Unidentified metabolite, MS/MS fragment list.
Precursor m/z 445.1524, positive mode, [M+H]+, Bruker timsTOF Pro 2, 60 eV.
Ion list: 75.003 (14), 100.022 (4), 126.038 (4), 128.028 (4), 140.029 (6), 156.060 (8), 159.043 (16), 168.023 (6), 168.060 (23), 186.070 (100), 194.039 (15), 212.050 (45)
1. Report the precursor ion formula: C19H24F3N4O3S+
2. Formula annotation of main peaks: 159.043 C8H6F3+
3. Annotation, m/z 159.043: C8H6F3+
4. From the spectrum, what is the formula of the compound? C19H23F3N4O3S
5. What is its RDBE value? 9
6. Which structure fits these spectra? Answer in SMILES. FC(F)(F)c1cccc(C(CCOC)NC(=O)Nc2nnc(C3CCOCC3)s2)c1
